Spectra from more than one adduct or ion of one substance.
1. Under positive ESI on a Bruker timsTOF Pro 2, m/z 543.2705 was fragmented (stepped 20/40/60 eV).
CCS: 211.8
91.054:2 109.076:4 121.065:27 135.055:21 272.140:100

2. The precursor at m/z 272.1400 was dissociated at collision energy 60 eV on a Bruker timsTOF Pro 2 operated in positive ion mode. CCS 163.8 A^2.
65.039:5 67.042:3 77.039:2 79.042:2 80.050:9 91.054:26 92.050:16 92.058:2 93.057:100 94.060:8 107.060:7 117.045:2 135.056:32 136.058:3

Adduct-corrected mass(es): 271.1316 from 543.2705 as [2M+H]+; 271.1327 from 272.1400 as [M+H]+.
Determine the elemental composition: C15H17N3O2. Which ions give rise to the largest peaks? from the [2M+H]+ precursor, 272.140 C15H18N3O2+, 135.055 C7H7N2O+, 121.065 C8H9O+, 109.076 C6H9N2+. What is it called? 3-[(2-methoxyphenyl)methyl]-1-[(pyridin-3-yl)methyl]urea. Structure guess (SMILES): COc1ccccc1CNC(=O)NCc1cccnc1.
